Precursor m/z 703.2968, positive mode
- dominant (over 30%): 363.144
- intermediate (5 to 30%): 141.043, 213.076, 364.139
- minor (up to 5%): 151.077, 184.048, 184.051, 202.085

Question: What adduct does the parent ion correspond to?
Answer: [2M+Na]+
Question: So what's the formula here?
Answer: C18H20N4O3
Question: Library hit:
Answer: 2-(2-methoxyphenyl)-2-({[3-(4-methylpyridin-2-yl)-1,2,4-oxadiazol-5-yl]methyl}amino)ethan-1-ol
Question: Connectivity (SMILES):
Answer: c1cccc(OC)c1C(CO)NCc1nc(-c2cc(C)ccn2)no1
Question: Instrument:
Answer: Bruker timsTOF Pro 2
Question: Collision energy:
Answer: 60 eV
Question: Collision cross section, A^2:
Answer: 263.4
